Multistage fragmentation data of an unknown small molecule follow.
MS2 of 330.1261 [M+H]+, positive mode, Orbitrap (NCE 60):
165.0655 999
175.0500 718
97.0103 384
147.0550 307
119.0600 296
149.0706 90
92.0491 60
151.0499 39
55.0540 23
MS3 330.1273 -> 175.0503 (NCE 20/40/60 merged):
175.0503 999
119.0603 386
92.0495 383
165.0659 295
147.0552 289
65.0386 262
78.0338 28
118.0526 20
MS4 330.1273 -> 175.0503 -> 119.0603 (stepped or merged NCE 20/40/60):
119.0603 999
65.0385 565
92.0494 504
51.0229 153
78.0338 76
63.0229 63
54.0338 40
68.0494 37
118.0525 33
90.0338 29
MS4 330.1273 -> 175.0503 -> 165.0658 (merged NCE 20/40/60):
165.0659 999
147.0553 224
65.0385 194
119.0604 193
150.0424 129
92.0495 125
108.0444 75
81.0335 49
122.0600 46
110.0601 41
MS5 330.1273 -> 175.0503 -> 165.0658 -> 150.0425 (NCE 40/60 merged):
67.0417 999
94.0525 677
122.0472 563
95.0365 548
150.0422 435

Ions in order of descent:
C17H20N3O2S+ -(C8H13NS)-> C9H7N2O2+ -(C2O2)-> C7H7N2+
{"formula": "C17H19N3O2S", "smiles": "CC(CNC(=O)c1ccc2[nH]c(=O)n(C)c2c1)Cc1cccs1"}
